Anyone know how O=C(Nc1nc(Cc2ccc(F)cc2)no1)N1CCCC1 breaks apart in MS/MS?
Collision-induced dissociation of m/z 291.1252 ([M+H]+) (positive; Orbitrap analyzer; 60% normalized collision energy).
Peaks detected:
177.046	33	C9H6FN2O+
151.066	35	C8H8FN2+
150.035	36
149.051	37	C8H6FN2+
141.066	28
135.048	84
124.055	159
111.047	41
109.044	999	C7H6F+
99.019	21
98.060	419	C5H8NO+
83.029	63
72.080	37	C4H10N+
70.065	49	C4H8N+
69.992	39
56.013	163	C2H2NO+
55.054	906	C4H7+
55.018	32	C3H3O+
